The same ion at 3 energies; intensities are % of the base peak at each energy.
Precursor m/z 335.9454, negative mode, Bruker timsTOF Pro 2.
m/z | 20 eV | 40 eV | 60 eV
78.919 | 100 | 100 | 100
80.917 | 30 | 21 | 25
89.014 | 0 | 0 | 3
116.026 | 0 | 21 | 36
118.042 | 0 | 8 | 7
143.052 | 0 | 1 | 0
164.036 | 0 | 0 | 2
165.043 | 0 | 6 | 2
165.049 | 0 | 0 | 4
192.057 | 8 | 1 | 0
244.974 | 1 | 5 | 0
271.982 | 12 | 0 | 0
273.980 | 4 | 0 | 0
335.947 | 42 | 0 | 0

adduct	[M-H]-
fragments	116.026 C6H2N3-; 78.919 Br-
formula	C12H8BrN3O2S
smiles	N(c1cc(C#N)ccn1)S(=O)(=O)c1ccccc1Br
